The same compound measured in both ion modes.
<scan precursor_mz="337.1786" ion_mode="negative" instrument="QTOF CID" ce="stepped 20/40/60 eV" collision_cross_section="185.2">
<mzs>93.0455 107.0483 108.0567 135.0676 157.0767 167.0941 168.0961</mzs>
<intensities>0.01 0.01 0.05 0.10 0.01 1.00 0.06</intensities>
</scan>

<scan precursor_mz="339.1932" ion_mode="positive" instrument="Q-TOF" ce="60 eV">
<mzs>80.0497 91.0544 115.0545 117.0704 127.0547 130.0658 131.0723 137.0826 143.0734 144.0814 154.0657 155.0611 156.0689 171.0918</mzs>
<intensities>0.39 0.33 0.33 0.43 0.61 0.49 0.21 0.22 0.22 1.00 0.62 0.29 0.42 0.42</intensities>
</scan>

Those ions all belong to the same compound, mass 338.1859 from 337.1786 as [M-H]-; 338.1859 from 339.1932 as [M+H]+.
So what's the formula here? C18H22N6O. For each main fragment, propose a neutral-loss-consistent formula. from the [M-H]- precursor, 167.0941 C7H11N4O-; 135.0676 C6H7N4-; 108.0567 C5H6N3-. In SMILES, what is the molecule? COC1CN(Cc2cn[nH]c2-c2cccc(C)c2)CC1c1c[nH]nn1.
